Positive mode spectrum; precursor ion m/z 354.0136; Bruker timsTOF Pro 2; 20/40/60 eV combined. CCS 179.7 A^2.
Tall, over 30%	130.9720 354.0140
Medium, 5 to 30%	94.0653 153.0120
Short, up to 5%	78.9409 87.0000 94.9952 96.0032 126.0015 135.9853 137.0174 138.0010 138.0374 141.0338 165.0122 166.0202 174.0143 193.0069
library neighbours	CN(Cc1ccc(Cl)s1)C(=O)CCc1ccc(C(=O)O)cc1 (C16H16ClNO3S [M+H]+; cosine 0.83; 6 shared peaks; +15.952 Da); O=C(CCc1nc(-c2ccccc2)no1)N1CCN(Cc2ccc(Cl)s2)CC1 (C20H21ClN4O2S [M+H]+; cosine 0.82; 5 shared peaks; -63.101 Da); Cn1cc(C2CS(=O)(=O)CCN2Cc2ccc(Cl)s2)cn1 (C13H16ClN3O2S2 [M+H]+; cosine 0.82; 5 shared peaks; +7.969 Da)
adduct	[M+H]+
neutral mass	353.0059
formula	C14H12ClN3O2S2
fragments	153.0120 C6H5N2OS+, 138.0374 C7H8NS+, 130.9720 C5H4ClS+
smiles	CN(Cc1ccc(Cl)s1)C(=O)Cn1cnc2ccsc2c1=O
